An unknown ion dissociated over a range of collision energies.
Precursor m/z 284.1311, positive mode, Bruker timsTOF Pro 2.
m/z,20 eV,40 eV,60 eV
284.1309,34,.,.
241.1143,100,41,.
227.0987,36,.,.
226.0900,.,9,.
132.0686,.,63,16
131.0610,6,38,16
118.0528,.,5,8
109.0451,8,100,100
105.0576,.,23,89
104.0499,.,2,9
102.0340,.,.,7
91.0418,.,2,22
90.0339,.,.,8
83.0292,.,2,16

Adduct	[M+H]+
Formula	C15H14FN5
Smiles	Cn1nnnc1-c1cccc(NCc2ccccc2F)c1
